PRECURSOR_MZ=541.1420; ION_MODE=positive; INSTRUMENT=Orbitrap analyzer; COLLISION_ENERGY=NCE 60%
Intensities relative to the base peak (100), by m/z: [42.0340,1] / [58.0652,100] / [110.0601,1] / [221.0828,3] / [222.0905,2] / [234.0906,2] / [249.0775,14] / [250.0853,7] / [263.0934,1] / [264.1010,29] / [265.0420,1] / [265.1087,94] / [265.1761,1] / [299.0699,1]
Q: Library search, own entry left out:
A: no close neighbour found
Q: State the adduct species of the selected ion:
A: [M+H]+
Q: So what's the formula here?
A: C25H25ClN6O4S
Q: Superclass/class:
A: Carboxylic acids and derivatives / Amino acids, peptides, and analogues
Q: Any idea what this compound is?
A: Pilaralisib
Q: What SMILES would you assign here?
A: COc1ccc(Cl)c(Nc2nc3ccccc3nc2NS(=O)(=O)c2cccc(NC(=O)C(C)(C)N)c2)c1
